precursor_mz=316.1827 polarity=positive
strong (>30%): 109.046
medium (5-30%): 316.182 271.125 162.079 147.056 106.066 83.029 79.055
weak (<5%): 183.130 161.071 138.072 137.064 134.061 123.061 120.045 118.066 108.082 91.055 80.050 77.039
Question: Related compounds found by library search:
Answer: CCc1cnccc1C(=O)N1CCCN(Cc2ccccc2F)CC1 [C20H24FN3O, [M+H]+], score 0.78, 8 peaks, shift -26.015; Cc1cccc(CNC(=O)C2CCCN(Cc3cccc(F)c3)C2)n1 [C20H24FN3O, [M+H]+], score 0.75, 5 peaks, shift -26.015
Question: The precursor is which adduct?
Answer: [M+H]+
Question: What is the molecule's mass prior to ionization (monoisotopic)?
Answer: 315.1747
Question: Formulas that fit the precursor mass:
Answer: C10H24ClF2N7 (+1.4 ppm), C18H22FN3O (+2.3 ppm), C11H27FN3O4P (+9.8 ppm); 23 CHNOPSFCl formulas within 10 ppm
Question: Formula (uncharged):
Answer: C18H22FN3O
Question: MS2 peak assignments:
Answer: 271.125 C16H16FN2O+; 162.079 C9H10N2O+; 161.071 C9H9N2O+; 147.056 C8H7N2O+; 134.061 C8H8NO+; 120.045 C7H6NO+; 109.046 C7H6F+; 77.039 C6H5+
Question: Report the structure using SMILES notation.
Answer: CN(C)Cc1ccc(CNC(=O)c2[nH]ccc2C2CC2)cc1F
Question: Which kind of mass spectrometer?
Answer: Bruker timsTOF Pro 2
Question: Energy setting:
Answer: stepped 20/40/60 eV
Question: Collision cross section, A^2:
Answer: 185.4
